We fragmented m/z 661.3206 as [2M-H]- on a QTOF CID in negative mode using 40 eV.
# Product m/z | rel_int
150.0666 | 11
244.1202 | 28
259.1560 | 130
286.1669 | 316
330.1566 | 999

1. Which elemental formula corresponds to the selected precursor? C32H41N10O6-
2. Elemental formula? C16H21N5O3
3. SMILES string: C1CCC(n2nccc2C(=O)Nc2cnn(C(C)(C)C(=O)O)c2)C1
